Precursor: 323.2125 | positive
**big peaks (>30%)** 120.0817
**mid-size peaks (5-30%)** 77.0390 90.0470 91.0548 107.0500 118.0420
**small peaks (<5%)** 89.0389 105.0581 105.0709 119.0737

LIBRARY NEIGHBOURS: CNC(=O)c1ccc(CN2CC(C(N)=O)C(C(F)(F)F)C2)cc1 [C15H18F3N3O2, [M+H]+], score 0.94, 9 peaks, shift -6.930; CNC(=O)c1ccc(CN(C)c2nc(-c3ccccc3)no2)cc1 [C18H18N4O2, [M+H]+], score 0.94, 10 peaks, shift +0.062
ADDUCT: [M+H]+
NEUTRAL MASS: 322.2045
CANDIDATE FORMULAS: C21H26N2O (+2.2 ppm), C11H24F2N8O (+3.4 ppm), C11H27FN8S (-3.5 ppm), C18H30N2OS (-8.3 ppm); 17 CHNOPSFCl formulas within 10 ppm
FORMULA: C21H26N2O
FRAGMENTS: 120.0817 C8H10N+; 118.0420 C8H6O+; 107.0500 C7H7O+; 91.0548 C7H7+; 90.0470 C7H6+
DIAGNOSTIC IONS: 91.0548 = benzyl/tropylium, 77.0390 = phenyl
RDBE: 10
SMILES: CNC(=O)c1ccc(CN2CCCC(c3ccccc3)CC2)cc1
INSTRUMENT: Bruker timsTOF Pro 2
COLLISION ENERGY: 60 eV
CCS: 179.4
